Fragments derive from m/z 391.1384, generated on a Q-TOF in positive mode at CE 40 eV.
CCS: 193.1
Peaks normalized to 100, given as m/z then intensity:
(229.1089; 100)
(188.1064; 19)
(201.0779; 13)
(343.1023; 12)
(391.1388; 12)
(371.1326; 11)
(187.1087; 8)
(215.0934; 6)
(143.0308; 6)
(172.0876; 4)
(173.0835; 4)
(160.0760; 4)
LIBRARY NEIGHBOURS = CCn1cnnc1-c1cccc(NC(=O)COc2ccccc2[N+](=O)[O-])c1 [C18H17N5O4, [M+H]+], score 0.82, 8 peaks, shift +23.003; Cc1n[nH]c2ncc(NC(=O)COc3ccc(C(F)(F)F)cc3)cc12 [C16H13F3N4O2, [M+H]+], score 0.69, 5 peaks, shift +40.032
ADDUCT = [M+H]+
FORMULA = C19H17F3N4O2
FRAGMENTS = 371.1326 C19H17F2N4O2+, 343.1023 C17H13F2N4O2+, 229.1089 C12H13N4O+, 143.0308 C7H5F2O+
SMILES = CCn1cnnc1-c1cccc(NC(=O)COc2cccc(C(F)(F)F)c2)c1
